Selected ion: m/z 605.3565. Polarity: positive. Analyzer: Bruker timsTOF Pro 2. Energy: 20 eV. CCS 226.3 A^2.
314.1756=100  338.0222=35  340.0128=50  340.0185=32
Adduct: [2M+Na]+
Neutral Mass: 291.1834
Formula: C17H25NO3
